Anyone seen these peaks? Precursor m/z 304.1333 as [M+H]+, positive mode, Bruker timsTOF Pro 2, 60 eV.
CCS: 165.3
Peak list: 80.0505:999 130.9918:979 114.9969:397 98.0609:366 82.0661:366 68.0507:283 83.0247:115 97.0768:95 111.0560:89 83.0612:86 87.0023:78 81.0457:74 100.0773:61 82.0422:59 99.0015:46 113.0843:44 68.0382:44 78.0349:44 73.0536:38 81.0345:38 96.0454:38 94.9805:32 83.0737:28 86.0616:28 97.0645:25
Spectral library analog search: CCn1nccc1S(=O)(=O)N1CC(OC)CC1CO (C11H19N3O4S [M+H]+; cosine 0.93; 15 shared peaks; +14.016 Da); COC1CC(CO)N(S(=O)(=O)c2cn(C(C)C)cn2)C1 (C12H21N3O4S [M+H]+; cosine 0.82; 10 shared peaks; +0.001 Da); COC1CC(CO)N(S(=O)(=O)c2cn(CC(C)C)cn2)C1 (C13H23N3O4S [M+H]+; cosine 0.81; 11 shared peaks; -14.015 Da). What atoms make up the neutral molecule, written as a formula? C12H21N3O4S. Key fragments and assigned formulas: 130.9918 C3H3N2O2S+; 114.9969 C3H3N2OS+; 80.0505 C5H6N+. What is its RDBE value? 4. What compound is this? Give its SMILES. CCn1nccc1S(=O)(=O)N1CC(OC)CC1COC.
